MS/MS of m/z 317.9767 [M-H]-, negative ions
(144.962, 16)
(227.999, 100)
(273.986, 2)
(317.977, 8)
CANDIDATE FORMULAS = C12H11Cl2NO3S (+1.0 ppm), C9H10N3O4PS2 (-3.3 ppm), C8H9ClF3N3OS2 (+3.8 ppm), C8H7Cl2N7OS (+9.4 ppm), C6H9ClF2N5O2PS (-9.8 ppm); 72 CHNOPSFCl formulas within 10 ppm
FORMULA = C12H11Cl2NO3S
PRECURSOR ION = C12H10Cl2NO3S-
GROUPS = carboxylic acid; amide; thioether; benzene ring; aryl chloride
NAME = 3-(2,5-dichlorobenzamido)thiolane-3-carboxylic acid
SMILES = O=C(NC1(C(=O)O)CCSC1)c1cc(Cl)ccc1Cl
INSTRUMENT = Bruker timsTOF Pro 2
COLLISION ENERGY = 20 eV
CCS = 169.9
